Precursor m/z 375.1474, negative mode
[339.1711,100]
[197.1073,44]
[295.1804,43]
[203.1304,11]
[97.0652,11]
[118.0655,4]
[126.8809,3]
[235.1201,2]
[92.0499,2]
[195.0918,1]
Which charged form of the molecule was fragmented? [M+Cl]-
Predicted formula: C20H24N2O3
Deduced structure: CC(C)(CC(=O)O)CC(=O)Nc1cccc(CCc2ccncc2)c1
MS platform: Orbitrap ID-X, MSn scans merged into one pseudo-MS2
Which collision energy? stepped or merged NCE 15/20/40/60
